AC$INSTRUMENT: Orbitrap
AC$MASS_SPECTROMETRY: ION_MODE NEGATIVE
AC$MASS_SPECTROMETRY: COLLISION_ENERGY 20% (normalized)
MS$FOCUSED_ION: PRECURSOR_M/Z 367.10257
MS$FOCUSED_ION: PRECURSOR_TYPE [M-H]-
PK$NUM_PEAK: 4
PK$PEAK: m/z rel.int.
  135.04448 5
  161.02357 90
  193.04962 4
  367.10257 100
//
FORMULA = C17H20O9
RDBE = 8
CLASS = Organic oxygen compounds > Organooxygen compounds > Alcohols and polyols
NP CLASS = Shikimates and Phenylpropanoids > Phenylpropanoids (C6-C3) > Cinnamic acids and derivatives
SMILES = COC(=O)C1(O)CC(O)C(O)C(OC(=O)C=Cc2ccc(O)c(O)c2)C1
REPORTED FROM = Sinoadina racemosa, Chimarrhis turbinata, Centaurea bracteata, Viburnum dilatatum, among others
